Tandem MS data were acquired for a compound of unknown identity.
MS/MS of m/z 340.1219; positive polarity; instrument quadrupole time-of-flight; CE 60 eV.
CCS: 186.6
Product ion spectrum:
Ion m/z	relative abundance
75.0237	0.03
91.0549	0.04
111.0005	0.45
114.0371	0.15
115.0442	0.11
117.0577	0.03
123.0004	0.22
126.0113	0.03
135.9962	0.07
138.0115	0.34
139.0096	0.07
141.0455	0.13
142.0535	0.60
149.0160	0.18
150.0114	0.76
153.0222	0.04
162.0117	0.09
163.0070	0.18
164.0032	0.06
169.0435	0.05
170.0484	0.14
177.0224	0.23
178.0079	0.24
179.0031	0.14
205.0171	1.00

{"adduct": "[M+H]+", "formula": "C19H18ClN3O", "smiles": "CCc1cccc(C)c1NC(=O)c1cnn(-c2ccc(Cl)cc2)c1"}
